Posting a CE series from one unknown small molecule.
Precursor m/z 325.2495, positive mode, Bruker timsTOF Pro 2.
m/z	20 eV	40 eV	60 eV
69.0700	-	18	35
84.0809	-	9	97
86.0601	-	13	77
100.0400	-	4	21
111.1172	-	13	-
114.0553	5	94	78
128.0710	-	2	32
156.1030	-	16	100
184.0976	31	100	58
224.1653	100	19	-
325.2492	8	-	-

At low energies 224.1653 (C13H22NO2+) dominates the spectrum; 156.1030 (C8H14NO2+) does so at high energies.
Adduct	[M+H]+
Formula	C18H32N2O3
Smiles	CC(C1CCCCC1)N(C)C(=O)CCC(=O)N1CCC(O)CC1
